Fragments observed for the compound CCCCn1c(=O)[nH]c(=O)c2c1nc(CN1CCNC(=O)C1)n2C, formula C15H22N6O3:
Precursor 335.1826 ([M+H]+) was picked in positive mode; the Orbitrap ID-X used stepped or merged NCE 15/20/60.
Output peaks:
# large
235.1190 [C11H15N4O2+]
# medium
122.0710 136.0503 162.0297 [C7H4N3O2+] 179.0563 [C7H7N4O2+] 180.0403
# small
54.0337 [C3H4N+] 55.0289 [C2H3N2+] 108.0553 150.0660 154.0608 335.1827 [C15H23N6O3+]
